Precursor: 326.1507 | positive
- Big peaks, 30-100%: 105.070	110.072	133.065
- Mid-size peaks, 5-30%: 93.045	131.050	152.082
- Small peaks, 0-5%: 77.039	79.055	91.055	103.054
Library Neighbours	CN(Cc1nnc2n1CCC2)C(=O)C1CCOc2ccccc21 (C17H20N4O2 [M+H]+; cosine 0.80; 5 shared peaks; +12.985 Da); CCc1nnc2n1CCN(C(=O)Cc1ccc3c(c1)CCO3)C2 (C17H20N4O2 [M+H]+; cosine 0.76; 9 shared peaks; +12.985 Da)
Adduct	[M+H]+
Formula	C18H19N3O3
Rdbe	11
Groups	amide, benzene ring, pyridine
Smiles	CC(=O)Nc1cccnc1NC(=O)CC1CCOc2ccccc21
Instrument	Bruker timsTOF Pro 2
Collision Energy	40 eV
Ccs	169.8
